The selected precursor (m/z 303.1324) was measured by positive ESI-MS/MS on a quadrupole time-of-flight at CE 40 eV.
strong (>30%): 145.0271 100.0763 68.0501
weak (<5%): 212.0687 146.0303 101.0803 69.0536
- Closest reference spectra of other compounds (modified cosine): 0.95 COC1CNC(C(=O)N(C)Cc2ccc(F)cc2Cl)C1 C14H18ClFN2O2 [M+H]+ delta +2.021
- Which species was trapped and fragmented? [M+H]+
- Possible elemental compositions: C11H18F4N2O3 (-0.8 ppm), C14H17F3N2O2 (+3.0 ppm), C14H20F2N2OS (-4.4 ppm), C17H16F2N2O (+6.8 ppm), C9H24ClN4O3P (-7.7 ppm); 38 CHNOPSFCl formulas within 10 ppm
- Assigned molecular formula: C14H17F3N2O2
- What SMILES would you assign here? COC1CNC(C(=O)N(C)Cc2cc(F)c(F)c(F)c2)C1
- Chemical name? (2R,4S)-4-methoxy-N-methyl-N-[(3,4,5-trifluorophenyl)methyl]pyrrolidine-2-carboxamide
